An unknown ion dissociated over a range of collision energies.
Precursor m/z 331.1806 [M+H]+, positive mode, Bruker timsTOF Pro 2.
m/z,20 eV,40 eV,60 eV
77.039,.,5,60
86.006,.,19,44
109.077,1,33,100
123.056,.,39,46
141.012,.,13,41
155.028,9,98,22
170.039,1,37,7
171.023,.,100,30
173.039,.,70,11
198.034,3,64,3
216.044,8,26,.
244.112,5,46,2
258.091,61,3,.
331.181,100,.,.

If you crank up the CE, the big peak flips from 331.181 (C14H27N4O3S+) to 109.077 (C6H9N2+).
{"fragments": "258.091 C10H16N3O3S+; 244.112 C10H18N3O2S+; 216.044 C7H10N3O3S+; 198.034 C7H8N3O2S+; 170.039 C6H8N3OS+; 155.028 C6H7N2OS+; 141.012 C5H5N2OS+; 109.077 C6H9N2+", "formula": "C14H26N4O3S", "smiles": "N(CC)(CC)S(=O)(=O)c1c(C)nn(CC(=O)NC(C)C)c1C"}
